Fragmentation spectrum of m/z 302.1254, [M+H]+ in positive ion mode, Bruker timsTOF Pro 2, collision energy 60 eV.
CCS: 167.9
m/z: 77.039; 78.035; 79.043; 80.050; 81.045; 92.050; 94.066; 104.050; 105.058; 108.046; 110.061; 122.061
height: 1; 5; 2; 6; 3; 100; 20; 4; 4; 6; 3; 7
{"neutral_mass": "301.1175", "precursor_ion": "C14H16N5O3+", "fragments": "122.061 C7H8NO+, 108.046 C6H6NO+, 94.066 C6H8N+, 92.050 C6H6N+, 80.050 C5H6N+", "formula": "C14H15N5O3", "rdbe": "10", "groups": "methoxy, pyridine, imidazole, pyrimidine", "name": "7-[(2-methoxypyridin-3-yl)methyl]-1,3-dimethyl-2,3,6,7-tetrahydro-1H-purine-2,6-dione", "smiles": "COc1ncccc1Cn1cnc2c1c(=O)n(C)c(=O)n2C"}
